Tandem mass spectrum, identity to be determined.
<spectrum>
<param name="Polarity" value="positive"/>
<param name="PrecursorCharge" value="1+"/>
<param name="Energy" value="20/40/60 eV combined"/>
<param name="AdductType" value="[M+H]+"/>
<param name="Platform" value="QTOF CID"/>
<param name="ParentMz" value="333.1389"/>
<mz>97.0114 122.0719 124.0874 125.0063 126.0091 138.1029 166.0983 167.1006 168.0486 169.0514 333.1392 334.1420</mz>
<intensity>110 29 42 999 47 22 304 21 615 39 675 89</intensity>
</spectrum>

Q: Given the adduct [M+H]+, what is the neutral mass? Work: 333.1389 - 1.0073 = 332.1316 Da.
Formula: C16H20N4O2S, +2.8 ppm, RDBE 9 (one of 64 candidates at 10 ppm).
Reading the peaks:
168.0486 C8H10NOS+, loss of C8H11N3O
166.0983 C8H12N3O+, loss of C8H9NOS
125.0063 C6H5OS+, loss of C10H16N4O
124.0874 C6H10N3+, loss of C10H11NO2S
97.0114 C5H5S+, loss of C11H16N4O2
The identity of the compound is Cc1cscc1C(=O)N1CCOC(c2ccnc(N(C)C)n2)C1, formula C16H20N4O2S.
